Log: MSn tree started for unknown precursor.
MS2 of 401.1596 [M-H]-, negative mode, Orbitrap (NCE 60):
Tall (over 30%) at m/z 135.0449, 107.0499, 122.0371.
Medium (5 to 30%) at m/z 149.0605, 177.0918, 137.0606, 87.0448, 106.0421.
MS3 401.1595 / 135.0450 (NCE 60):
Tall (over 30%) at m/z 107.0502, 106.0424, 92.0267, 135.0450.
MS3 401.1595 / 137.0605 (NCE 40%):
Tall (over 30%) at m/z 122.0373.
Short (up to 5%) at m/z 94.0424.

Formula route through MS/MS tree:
C22H25O7-, minus C14H18O5 gives C8H7O2-
C22H25O7-, minus C14H16O5 gives C8H9O2-
Question: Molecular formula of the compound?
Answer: C22H26O7
Question: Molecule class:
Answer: Organoheterocyclic compounds / Azaphilones
Question: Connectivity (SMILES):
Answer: CCCC1=CC2=C(CO1)C(=O)C(C)(OC(=O)c1c(C)cc(OC)cc1O)C(O)C2
